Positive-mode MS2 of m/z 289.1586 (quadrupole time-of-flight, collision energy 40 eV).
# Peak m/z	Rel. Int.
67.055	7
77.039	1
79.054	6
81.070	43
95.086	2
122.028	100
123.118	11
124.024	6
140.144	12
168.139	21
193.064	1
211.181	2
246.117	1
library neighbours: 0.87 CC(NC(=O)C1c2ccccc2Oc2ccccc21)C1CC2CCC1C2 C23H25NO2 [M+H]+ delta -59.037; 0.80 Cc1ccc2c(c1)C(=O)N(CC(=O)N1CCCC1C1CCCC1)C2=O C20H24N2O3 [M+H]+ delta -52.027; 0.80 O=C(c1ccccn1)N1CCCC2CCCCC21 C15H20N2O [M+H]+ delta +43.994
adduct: [M+H]+
neutral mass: 288.1508
candidate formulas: C13H24N2O3S (+1.9 ppm), C16H20F4 (+4.2 ppm), C10H22F2N2O5 (+5.7 ppm), C13H24F4S (-7.5 ppm), C14H25O4P (+7.9 ppm); 18 CHNOPSFCl formulas within 10 ppm
formula: C13H24N2O3S
precursor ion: C13H25N2O3S+
fragments: 168.139 C10H18NO+; 122.028 C3H8NO2S+; 81.070 C6H9+
groups: amide; sulfonamide; pyrrolidine
name: N-methyl-N-[2-(2-methyl-octahydro-1H-indol-1-yl)-2-oxoethyl]methanesulfonamide
smiles: CC1CC2CCCCC2N1C(=O)CN(C)S(C)(=O)=O
